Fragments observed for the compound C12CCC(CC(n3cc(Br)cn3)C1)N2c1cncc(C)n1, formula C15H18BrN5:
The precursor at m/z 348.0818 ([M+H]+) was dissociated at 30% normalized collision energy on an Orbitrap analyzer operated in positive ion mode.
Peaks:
MAJOR (> 30 %) at m/z 202.1338 [C12H16N3+].
MODERATE (5–30 %) at m/z 93.0697 [C7H9+]; 110.0711 [C5H8N3+]; 348.0816 [C15H19BrN5+].
